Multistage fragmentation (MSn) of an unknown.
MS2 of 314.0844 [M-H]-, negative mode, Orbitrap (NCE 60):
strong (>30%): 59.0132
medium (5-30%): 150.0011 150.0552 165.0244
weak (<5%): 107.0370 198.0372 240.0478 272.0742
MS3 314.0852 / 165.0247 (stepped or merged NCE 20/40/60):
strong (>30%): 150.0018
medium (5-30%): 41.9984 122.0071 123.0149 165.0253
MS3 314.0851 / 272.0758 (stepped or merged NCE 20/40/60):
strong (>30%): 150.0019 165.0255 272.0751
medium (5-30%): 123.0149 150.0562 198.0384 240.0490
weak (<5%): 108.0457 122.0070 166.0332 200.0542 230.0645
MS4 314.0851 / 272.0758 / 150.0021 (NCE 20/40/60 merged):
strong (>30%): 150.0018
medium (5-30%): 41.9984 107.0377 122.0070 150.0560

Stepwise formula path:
C17H16NO3S-, minus C9H9O2 gives C8H7NOS-
C17H16NO3S-, minus C2H2O gives C15H14NO2S-, minus C8H10O gives C7H4NOS-
{"formula": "C17H17NO3S", "smiles": "CC(=O)Nc1ccc(Sc2ccccc2COC(C)=O)cc1"}
